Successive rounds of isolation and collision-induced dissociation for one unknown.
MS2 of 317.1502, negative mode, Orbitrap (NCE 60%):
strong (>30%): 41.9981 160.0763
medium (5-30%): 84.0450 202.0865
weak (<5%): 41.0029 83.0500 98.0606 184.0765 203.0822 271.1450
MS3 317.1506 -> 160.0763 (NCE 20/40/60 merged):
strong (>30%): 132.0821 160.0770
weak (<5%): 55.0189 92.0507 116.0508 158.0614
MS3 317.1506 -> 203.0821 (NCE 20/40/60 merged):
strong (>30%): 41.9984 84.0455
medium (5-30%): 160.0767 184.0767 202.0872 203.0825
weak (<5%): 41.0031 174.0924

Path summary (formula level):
C17H21N2O4- -(C7H11NO3)-> C10H10NO-
C17H21N2O4- -(C6H10O2)-> C11H11N2O2-
{"adduct": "[M-H]-", "formula": "C17H22N2O4", "smiles": "O=C(NC1(CO)CCOCC1)c1cccc(N2CCCC2=O)c1"}
